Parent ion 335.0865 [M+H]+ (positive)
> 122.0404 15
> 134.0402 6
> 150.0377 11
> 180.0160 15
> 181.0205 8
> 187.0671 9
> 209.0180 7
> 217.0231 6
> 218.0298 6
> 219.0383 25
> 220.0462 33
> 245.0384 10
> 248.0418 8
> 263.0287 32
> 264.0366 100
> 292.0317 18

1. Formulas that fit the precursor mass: C24H11FO (-0.5 ppm), C16H15FN2O3S (+1.4 ppm), C11H16ClFN6OS (+4.0 ppm), C12H15FN2O8 (-6.0 ppm); 96 CHNOPSFCl formulas within 10 ppm
2. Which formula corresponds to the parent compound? C16H15FN2O3S
3. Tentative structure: CCOC(=O)c1sc2nc(-c3ccc(OC)c(F)c3)cn2c1C
4. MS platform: Bruker timsTOF Pro 2
5. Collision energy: 60 eV
6. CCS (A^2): 179.2
